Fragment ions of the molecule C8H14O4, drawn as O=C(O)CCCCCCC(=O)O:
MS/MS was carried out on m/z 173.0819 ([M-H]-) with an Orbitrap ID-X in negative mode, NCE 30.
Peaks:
Major [above 30% of base peak]: [111.0813 [C7H11O-]]
Moderate [5-30%]: [57.0342 [C3H5O-] 83.0500 [C5H7O-] 129.0920 [C7H13O2-] 173.0818 [C8H13O4-]]
Minor [below 5%]: [109.0657 [C7H9O-]]
